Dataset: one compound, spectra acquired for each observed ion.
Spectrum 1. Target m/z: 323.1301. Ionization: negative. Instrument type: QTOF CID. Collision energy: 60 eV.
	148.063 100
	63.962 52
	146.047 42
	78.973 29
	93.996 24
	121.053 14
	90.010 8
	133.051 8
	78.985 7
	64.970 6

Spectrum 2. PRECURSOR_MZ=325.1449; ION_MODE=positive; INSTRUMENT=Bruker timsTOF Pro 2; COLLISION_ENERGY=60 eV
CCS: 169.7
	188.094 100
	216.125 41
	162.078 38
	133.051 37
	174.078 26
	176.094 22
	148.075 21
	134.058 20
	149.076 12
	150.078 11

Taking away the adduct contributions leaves 324.1374 from 323.1301 as [M-H]-; 324.1376 from 325.1449 as [M+H]+.
1. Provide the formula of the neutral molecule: C13H20N6O2S
2. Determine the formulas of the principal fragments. from the [M+H]+ precursor, 216.125 C11H14N5+; 188.094 C9H10N5+; 174.078 C8H8N5+; 162.078 C7H8N5+; 133.051 C6H5N4+
3. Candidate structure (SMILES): Cn1ncc2c(N3CCCC(CNS(C)(=O)=O)C3)ncnc21
4. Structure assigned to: N-[(1-{1-methyl-1H-pyrazolo[3,4-d]pyrimidin-4-yl}piperidin-3-yl)methyl]methanesulfonamide
